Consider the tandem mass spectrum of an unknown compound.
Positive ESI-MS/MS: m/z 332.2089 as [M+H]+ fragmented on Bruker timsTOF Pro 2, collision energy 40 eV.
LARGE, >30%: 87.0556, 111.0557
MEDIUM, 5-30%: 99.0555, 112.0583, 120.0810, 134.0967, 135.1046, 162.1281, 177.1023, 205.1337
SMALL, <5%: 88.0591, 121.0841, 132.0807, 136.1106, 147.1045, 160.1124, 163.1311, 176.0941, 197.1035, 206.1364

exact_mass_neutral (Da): 331.2008
Determine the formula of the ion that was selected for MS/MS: C17H26N5O2+
Major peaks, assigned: 120.0810 C8H10N+; 111.0557 C5H7N2O+; 87.0556 C3H7N2O+
m/z 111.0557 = C5H7N2O+
Neutral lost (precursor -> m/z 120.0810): C9H16N4O2
Give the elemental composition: C17H25N5O2
rdbe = 8
Substructures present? aniline nitrogen; urea; benzene ring
Tentative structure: CCN(CCNC(=O)NCCc1nc(C)no1)c1ccccc1C
Substance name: 1-{2-[ethyl(2-methylphenyl)amino]ethyl}-3-[2-(3-methyl-1,2,4-oxadiazol-5-yl)ethyl]urea
